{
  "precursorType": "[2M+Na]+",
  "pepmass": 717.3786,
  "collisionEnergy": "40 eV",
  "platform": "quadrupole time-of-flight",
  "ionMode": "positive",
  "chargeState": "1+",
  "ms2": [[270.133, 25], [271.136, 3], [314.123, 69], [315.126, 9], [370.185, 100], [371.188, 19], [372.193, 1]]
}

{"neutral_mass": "347.1957", "formula": "C17H25N5O3", "smiles": "c12ccccc1nnn2CC(=O)NC(C)(C)CNC(=O)OC(C)(C)C"}
